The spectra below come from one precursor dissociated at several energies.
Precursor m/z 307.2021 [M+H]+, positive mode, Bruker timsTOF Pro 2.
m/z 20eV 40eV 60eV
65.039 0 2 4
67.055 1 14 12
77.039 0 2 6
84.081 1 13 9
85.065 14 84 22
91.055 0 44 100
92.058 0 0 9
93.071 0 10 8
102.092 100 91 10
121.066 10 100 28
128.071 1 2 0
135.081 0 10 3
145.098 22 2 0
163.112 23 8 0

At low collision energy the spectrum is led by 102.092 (C5H12NO+); at high energy, 91.055 (C7H7+) takes over.
- Which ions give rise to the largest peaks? 163.112 C11H15O+; 145.098 C6H13N2O2+; 121.066 C8H9O+; 102.092 C5H12NO+; 93.071 C7H9+; 91.055 C7H7+; 85.065 C5H9O+; 84.081 C5H10N+
- Empirical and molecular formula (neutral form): C17H26N2O3
- Any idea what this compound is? 1-[1-(2-methoxyphenyl)-2-methylpropan-2-yl]-3-[(oxolan-2-yl)methyl]urea
- Suggested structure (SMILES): COc1ccccc1CC(C)(C)NC(=O)NCC1CCCO1
